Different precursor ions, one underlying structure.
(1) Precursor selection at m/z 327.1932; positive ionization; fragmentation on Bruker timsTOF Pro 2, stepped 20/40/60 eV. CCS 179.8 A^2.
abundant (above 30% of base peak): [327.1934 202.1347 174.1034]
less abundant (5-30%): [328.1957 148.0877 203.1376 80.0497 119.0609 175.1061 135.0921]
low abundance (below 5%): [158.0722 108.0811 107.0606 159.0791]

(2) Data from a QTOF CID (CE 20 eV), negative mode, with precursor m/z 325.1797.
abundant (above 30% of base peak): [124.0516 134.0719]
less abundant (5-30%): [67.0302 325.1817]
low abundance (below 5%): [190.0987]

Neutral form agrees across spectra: 326.1859 from 327.1932 as [M+H]+; 326.1870 from 325.1797 as [M-H]-.
Q: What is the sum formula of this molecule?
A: C17H22N6O
Q: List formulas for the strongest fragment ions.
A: from the [M+H]+ precursor, 202.1347 C12H16N3+, 174.1034 C10H12N3+, 148.0877 C8H10N3+, 119.0609 C7H7N2+, 80.0497 C5H6N+
Q: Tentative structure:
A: CNC(=O)c1ccn(C2CCCN(c3ccnc(C4CC4)n3)C2)n1
